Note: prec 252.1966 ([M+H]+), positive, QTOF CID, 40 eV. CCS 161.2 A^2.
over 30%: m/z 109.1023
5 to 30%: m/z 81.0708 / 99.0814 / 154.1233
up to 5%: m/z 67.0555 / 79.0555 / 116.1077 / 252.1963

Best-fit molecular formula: C15H25NO2
Deduced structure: C1(NC(=O)C2CC3CCC2CC3)CCCOCC1
Exam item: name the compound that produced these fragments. N-(oxepan-4-yl)bicyclo[2.2.2]octane-2-carboxamide
